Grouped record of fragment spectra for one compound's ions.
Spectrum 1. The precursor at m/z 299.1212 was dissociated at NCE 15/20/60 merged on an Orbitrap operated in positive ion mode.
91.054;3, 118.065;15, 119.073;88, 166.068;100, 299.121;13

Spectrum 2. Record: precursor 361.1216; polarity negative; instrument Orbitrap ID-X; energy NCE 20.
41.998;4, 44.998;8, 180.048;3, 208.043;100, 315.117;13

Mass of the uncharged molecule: 316.1245 from 299.1212 as [M+H-H2O]+, 316.1234 from 361.1216 as [M+HCOO]-.
{"formula": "C17H20N2O2S", "fragments": "from the [M+H-H2O]+ precursor, 166.068 C9H12NS+, 119.073 C8H9N+, 118.065 C8H8N+", "smiles": "c1(C)ccccc1NC(=O)NCC(O)c1ccc(SC)cc1"}
